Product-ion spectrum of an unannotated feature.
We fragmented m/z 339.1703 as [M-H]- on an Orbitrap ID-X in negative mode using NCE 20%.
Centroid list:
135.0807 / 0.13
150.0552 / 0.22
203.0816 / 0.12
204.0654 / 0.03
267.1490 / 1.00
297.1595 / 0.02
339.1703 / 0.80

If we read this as [M-H]-, the neutral should be 339.1703 + 1.0073 = 340.1776 Da.
5 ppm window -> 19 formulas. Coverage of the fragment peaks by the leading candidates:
C14H25N6O2P -0.2 ppm, 98%
C15H25ClN6O -0.8 ppm, 84%
C13H21FN8O2 +1.3 ppm, 98%
C10H22F2N8O3 -2.1 ppm, 86%
C20H24N2O3 -3.3 ppm, 100%
Scoring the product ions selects C20H24N2O3 (mass error -3.3 ppm, RDBE 10).
Product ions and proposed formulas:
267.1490 C17H19N2O-, loss of C3H4O2
204.0654 C11H10NO3-, loss of C9H13N
203.0816 C11H11N2O2-, loss of C9H12O
135.0807 C9H11O-, loss of C11H12N2O2
For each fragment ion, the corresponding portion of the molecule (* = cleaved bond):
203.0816 *C(C)C(=O)Nc1cccc(NC(C)=O)c1
135.0807 *Oc1ccc(C(C)C)cc1
Everything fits N-[3-(acetylamino)phenyl]-2-(4-isopropylphenoxy)propanamide, C20H24N2O3, SMILES CC(=O)Nc1cccc(NC(=O)C(C)Oc2ccc(C(C)C)cc2)c1.
